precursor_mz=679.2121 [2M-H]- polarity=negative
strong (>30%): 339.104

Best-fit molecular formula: C15H20N2O5S. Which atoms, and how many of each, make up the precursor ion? C30H39N4O10S2-. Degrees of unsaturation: 7. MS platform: Bruker timsTOF Pro 2. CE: 20 eV. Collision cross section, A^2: 240.9.
